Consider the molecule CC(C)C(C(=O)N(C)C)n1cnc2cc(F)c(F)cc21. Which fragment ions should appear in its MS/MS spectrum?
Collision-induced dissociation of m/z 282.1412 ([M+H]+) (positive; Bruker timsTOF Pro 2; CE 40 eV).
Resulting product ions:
(72.0460 999)
(83.0504 36)
(86.0973 34)
(100.1131 41)
(128.0321 51)
(155.0422 620)
